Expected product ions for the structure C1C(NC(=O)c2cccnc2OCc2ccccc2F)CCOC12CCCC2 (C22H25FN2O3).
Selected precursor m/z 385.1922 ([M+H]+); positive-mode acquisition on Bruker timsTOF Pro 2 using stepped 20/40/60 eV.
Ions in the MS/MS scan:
# large (>30%)
109.046, 230.062, 247.089
# medium (5-30%)
93.071, 95.086, 121.102, 139.113, 248.080, 273.104, 285.104, 303.115, 385.193
CCS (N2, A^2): 189.3
